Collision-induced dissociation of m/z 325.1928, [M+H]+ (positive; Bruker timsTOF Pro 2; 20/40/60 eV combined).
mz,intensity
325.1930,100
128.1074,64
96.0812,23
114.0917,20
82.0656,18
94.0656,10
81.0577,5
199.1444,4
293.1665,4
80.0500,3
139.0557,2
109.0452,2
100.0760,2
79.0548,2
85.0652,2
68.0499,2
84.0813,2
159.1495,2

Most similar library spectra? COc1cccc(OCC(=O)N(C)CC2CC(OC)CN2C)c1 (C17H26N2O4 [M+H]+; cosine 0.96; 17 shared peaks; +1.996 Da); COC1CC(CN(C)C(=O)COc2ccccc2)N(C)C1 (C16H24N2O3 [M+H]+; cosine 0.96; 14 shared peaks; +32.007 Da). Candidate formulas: C17H25FN2O3 (+1.9 ppm), C11H26FN6O2P (+5.0 ppm), C15H24F4N2O (+9.4 ppm); 26 CHNOPSFCl formulas within 10 ppm. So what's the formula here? C17H25FN2O3. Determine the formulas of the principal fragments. 128.1074 C7H14NO+, 114.0917 C6H12NO+, 96.0812 C6H10N+, 94.0656 C6H8N+, 82.0656 C5H8N+. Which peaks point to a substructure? 109.0452 = fluorobenzyl. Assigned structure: Fc1ccc(C)cc1OCC(=O)N(C)CC1CC(OC)CN1C. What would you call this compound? 2-(2-fluoro-5-methylphenoxy)-N-{[(2S,4S)-4-methoxy-1-methylpyrrolidin-2-yl]methyl}-N-methylacetamide.
